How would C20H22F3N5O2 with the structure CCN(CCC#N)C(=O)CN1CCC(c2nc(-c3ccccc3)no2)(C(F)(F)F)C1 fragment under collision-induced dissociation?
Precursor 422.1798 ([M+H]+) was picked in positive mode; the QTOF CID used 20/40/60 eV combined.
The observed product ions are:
mz = 77.039 | abundance = 10 | ion = C6H5+
mz = 109.026 | abundance = 2 | ion = C4H4F3+
mz = 111.092 | abundance = 3 | ion = C6H11N2+
mz = 131.061 | abundance = 100
mz = 137.022 | abundance = 6
mz = 145.077 | abundance = 3
mz = 150.053 | abundance = 22 | ion = C6H7F3N+
mz = 178.048 | abundance = 3 | ion = C7H7F3NO+
mz = 241.059 | abundance = 2 | ion = C11H8F3N2O+
mz = 296.101 | abundance = 69 | ion = C14H13F3N3O+
mz = 304.127 | abundance = 8 | ion = C13H17F3N3O2+
mz = 422.181 | abundance = 62 | ion = C20H23F3N5O2+
